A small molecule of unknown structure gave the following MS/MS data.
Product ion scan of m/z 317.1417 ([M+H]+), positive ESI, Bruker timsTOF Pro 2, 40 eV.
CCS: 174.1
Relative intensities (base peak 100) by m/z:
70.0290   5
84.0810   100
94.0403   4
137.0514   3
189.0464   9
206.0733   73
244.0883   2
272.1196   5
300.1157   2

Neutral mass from [M+H]+: 317.1417 - 1.0073 = 316.1344 Da.
Elemental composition C16H17FN4O2 (+2.8 ppm, RDBE 10), picked from 47 formulas within 10 ppm.
Key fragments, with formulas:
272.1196 C15H15FN3O+, loss of formamide (or NH3 + CO) (CH3NO)
206.0733 C10H9FN3O+, loss of C6H9NO
189.0464 C10H6FN2O+, loss of C6H12N2O
94.0403 C4H4N3+, loss of C12H14FNO2
84.0810 C5H10N+, loss of C11H8FN3O2
70.0290 C3H4NO+, loss of C13H14FN3O
Spectrum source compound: O=C1NCCCCC1Nc1nccc(Oc2ccc(F)cc2)n1, C16H17FN4O2.
